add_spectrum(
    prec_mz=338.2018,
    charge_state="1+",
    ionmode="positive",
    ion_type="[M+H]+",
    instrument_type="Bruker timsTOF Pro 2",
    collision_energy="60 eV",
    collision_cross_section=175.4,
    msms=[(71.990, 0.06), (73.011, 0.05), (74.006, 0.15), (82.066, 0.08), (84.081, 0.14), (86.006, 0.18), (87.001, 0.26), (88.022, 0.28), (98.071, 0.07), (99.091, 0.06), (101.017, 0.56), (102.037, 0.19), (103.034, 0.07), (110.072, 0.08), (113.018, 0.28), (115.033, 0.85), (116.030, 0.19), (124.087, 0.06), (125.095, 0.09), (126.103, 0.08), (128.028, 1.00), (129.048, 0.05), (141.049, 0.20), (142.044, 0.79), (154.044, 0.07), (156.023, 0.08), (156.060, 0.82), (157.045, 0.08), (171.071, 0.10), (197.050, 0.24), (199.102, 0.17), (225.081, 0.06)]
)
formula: C16H27N5OS
smiles: Cc1nsc(N2CCCN(C(=O)NCC3(C)CCCC3)CC2)n1
name: 4-(3-methyl-1,2,4-thiadiazol-5-yl)-N-[(1-methylcyclopentyl)methyl]-1,4-diazepane-1-carboxamide
